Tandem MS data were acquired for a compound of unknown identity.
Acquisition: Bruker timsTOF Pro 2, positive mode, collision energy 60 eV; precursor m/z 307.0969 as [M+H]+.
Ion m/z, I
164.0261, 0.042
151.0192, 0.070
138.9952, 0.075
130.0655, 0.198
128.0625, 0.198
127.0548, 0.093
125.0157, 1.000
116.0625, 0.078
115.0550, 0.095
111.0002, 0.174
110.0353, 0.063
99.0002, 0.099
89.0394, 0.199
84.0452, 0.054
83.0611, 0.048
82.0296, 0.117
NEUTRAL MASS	306.0884
PRECURSOR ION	C14H16ClN4O2+
FRAGMENTS	130.0655 C9H8N+; 128.0625 C10H8+; 127.0548 C10H7+; 125.0157 C7H6Cl+; 115.0550 C9H7+; 111.0002 C6H4Cl+; 89.0394 C7H5+; 82.0296 C4H4NO+
DIAGNOSTIC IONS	125.0157 = chlorobenzyl
FORMULA	C14H15ClN4O2
RDBE	9
GROUPS	amide, alcohol, benzene ring, pyrrolidine, aryl chloride
SMILES	Cn1cc(C(=O)N2CCC(O)C2c2ccc(Cl)cc2)nn1
